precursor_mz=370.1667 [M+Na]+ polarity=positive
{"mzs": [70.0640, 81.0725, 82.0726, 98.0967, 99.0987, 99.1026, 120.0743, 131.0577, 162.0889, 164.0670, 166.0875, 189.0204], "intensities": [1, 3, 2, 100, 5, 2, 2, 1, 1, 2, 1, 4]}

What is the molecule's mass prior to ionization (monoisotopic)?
347.1766
Which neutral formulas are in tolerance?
C16H29NO5S (+2.4 ppm), C15H30N3O2PS (-6.2 ppm), C13H25N5O6 (-8.7 ppm), C9H21F4N9O (-8.8 ppm), C16H26FNO6 (+8.8 ppm); 37 CHNOPSFCl formulas within 10 ppm
Proposed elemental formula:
C16H29NO5S
Which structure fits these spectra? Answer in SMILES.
CC1CCCC(C(=O)OC(C)(C)C)N1C(=O)CS(=O)(=O)C(C)C
Putative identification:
rac-tert-butyl (2R,6R)-6-methyl-1-[2-(propane-2-sulfonyl)acetyl]piperidine-2-carboxylate
Which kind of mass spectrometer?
Bruker timsTOF Pro 2
CE:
60 eV
CCS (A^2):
184.4
